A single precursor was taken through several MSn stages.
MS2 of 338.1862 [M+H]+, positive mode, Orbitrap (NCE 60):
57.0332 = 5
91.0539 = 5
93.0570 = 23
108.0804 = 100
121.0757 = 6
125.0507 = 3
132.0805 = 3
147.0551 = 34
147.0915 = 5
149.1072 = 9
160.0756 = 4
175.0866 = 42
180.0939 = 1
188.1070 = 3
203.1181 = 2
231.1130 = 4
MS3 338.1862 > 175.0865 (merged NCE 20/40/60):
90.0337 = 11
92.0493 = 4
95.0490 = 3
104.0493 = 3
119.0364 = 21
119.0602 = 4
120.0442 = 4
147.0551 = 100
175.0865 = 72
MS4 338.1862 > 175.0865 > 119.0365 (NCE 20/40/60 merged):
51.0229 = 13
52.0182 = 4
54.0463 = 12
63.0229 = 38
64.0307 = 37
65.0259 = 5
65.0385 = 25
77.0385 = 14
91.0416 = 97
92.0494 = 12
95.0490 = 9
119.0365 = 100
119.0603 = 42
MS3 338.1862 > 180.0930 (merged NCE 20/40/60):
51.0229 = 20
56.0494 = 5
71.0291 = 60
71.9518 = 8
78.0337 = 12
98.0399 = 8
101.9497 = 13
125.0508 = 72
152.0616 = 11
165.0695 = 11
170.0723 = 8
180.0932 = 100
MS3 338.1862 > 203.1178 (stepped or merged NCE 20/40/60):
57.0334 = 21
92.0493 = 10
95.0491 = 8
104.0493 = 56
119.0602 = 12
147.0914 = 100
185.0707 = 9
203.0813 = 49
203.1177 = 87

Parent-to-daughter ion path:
C20H24N3O2+ -(C10H13NO)-> C10H11N2O+ -(C3H6N)-> C7H5NO+
C20H24N3O2+ -(C8H9NO)-> C12H15N2O+
1. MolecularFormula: C20H23N3O2
2. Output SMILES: CCC(=O)N1CCCc2ccc(NC(=O)Nc3cccc(C)c3)cc21
